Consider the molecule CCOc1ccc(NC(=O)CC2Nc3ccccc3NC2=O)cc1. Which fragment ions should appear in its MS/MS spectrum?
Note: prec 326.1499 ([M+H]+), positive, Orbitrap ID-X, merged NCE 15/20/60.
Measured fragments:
intense	147.0550 [C8H7N2O+]
moderate	189.0658 [C10H9N2O2+] 180.1019 [C10H14NO2+] 119.0600 [C7H7N2+] 110.0596 [C6H8NO+] 138.0910 [C8H12NO+]
faint	326.1499 [C18H20N3O3+]
